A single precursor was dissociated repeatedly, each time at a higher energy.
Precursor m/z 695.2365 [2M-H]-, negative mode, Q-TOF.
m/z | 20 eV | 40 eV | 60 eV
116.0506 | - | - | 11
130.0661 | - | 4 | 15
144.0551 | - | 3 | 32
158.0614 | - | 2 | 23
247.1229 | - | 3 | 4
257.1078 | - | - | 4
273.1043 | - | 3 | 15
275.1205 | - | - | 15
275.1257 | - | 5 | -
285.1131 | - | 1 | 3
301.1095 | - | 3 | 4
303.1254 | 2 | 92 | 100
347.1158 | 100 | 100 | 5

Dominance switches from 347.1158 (C19H15N4O3-) to 303.1254 (C18H15N4O-) across the collision energy range.
Assign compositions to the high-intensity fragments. 347.1158 C19H15N4O3-, 303.1254 C18H15N4O-, 158.0614 C10H8NO-, 144.0551 C8H6N3-, 130.0661 C9H8N-, 116.0506 C8H6N-. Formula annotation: C19H16N4O3. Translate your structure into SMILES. c1(C(=O)N2Cc3ccccc3CC2C(=O)O)ccc(-n2ccnn2)cc1.
